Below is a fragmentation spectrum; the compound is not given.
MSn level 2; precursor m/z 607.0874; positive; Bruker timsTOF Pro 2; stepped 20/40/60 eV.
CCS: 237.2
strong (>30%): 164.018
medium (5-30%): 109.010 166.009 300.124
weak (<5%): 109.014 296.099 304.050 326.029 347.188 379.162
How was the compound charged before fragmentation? [2M+H]+. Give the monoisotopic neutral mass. 303.0388. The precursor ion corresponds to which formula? C30H27N2O4S4+. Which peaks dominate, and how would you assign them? 164.018 C8H6NOS+; 109.010 C6H5S+. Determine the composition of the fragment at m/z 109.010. C6H5S+. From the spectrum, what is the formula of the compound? C15H13NO2S2. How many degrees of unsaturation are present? 10. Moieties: benzene ring, thiophene. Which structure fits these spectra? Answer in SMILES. c1(CS(=O)c2cccc(C)c2)ncc(-c2cccs2)o1.
